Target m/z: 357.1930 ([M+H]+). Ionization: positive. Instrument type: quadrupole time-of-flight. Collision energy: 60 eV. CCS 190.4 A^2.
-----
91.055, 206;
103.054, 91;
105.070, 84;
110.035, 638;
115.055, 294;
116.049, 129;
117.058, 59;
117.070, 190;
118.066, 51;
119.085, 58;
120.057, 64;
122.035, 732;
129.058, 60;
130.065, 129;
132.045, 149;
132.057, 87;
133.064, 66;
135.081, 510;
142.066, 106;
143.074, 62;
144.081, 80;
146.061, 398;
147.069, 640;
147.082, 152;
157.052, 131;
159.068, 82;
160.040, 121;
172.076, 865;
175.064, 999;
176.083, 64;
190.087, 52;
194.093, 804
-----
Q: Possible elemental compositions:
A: C14H27F3N4OS (-0.1 ppm), C19H24N4O3 (+2.5 ppm), C13H26F2N4O5 (-3.9 ppm), C14H22F2N8O (-7.7 ppm); 48 CHNOPSFCl formulas within 10 ppm
Q: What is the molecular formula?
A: C19H24N4O3
Q: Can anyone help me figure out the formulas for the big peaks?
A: 194.093 C9H12N3O2+, 175.064 C8H7N4O+, 172.076 C11H10NO+
Q: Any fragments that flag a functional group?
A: 91.055 = benzyl/tropylium
Q: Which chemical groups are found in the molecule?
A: methoxy; urea; benzene ring; pyrazole
Q: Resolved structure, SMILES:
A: COc1ccc2c(c1)CN(C(=O)Nc1ccnn1CC1CCOC1)CC2
